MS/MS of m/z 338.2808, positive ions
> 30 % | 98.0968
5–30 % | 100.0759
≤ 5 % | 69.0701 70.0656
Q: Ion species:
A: [M+H]+
Q: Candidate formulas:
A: C19H35N3O2 (+1.8 ppm), C14H36ClN7 (+4.3 ppm), C14H33F2N7 (-9.0 ppm), C15H31N9 (+9.7 ppm); 8 CHNOPSFCl formulas within 10 ppm
Q: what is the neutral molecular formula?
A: C19H35N3O2
Q: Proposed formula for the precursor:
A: C19H36N3O2+
Q: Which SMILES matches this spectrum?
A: C1CN(CC2CCN(C(=O)NC3CCCCCCC3)CC2)CCO1
Q: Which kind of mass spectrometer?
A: Bruker timsTOF Pro 2
Q: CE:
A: 60 eV
Q: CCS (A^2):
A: 184.3
